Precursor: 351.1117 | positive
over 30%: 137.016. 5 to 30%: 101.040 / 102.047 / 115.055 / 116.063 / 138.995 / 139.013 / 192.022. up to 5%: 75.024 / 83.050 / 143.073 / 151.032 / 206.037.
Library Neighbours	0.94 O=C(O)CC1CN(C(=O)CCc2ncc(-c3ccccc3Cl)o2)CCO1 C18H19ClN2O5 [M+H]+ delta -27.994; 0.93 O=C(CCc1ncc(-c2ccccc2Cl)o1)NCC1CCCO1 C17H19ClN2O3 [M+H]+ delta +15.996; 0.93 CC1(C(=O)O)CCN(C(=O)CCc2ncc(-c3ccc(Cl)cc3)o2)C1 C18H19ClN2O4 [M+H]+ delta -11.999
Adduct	[M+H]+
Candidate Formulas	C10H19ClN8O2S (+1.2 ppm), C17H19ClN2O4 (+3.1 ppm), C17H19ClF4O (-4.7 ppm), C11H19F4N2O4P (+7.3 ppm), C13H15FN8OS (-8.4 ppm); 106 CHNOPSFCl formulas within 10 ppm
Formula	C17H19ClN2O4
Precursor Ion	C17H20ClN2O4+
Groups	amide; alcohol; benzene ring; aryl chloride
Name	3-[5-(2-chlorophenyl)-1,3-oxazol-2-yl]-N-[(3-hydroxyoxolan-3-yl)methyl]propanamide
Smiles	O=C(CCc1ncc(-c2ccccc2Cl)o1)NCC1(O)CCOC1
Instrument	Bruker timsTOF Pro 2
Collision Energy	60 eV
Ccs	188.7
